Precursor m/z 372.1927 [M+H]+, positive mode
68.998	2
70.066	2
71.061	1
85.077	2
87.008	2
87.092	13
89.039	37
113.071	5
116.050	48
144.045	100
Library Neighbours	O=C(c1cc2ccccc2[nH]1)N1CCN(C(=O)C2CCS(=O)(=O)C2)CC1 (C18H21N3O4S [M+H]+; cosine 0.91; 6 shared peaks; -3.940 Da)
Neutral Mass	371.1845
Formula	C20H25N3O4
Fragments	144.045 C9H6NO+; 116.050 C8H6N+; 87.092 C4H11N2+
Groups	carboxylic acid; amide; benzene ring; indole; piperazine
Smiles	CC(C)(C)C(C(=O)O)C(=O)N1CCN(C(=O)c2cc3ccccc3[nH]2)CC1
Instrument	Bruker timsTOF Pro 2
Collision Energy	60 eV
Ccs	193.4
